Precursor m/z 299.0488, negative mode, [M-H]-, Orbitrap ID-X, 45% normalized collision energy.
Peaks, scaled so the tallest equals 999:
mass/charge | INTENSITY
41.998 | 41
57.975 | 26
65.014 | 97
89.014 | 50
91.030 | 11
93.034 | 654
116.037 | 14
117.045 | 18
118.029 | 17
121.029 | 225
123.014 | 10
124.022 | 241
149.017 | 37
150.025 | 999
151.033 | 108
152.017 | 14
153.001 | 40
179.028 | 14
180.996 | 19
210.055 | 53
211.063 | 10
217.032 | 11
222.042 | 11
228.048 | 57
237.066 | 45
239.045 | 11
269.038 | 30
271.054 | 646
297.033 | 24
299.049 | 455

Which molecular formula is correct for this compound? C15H12N2O3S
Give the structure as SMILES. C1Oc2ccc(C(=O)Nc3sc(C)c(C)c3C#N)cc2O1
